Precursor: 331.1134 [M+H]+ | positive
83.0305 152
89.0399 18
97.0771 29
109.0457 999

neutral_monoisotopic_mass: 330.1050
Formula: C14H19FN2O4S
Major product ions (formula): 109.0457 C7H6F+
Any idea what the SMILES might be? COC(=O)N1CCCN(S(=O)(=O)Cc2cccc(F)c2)CC1
Instrument: Bruker timsTOF Pro 2
CE: 60 eV
Collision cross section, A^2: 165.2
